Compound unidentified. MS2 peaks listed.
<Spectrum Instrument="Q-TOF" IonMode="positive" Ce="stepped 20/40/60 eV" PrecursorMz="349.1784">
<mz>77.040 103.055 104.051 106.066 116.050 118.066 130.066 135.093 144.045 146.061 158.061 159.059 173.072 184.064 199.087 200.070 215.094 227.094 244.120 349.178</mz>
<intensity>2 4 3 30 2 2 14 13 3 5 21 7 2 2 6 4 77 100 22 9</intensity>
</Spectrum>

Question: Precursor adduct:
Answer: [M+H]+
Question: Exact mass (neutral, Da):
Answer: 348.1699
Question: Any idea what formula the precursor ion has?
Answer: C19H21N6O+
Question: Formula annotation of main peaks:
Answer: 244.120 C12H14N5O+, 227.094 C12H11N4O+, 215.094 C11H11N4O+, 135.093 C8H11N2+, 106.066 C7H8N+
Question: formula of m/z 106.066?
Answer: C7H8N+
Question: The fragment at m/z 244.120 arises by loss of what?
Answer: C7H7N
Question: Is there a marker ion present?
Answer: 77.040 = phenyl
Question: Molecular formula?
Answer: C19H20N6O
Question: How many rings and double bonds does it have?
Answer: 13
Question: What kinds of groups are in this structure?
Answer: secondary amine; benzene ring; pyridine; pyrimidine
Question: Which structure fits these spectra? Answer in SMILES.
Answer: Cc1ccc2c(c1)c(=O)n(C)c1nnc(CNC(C)c3cccnc3)n21
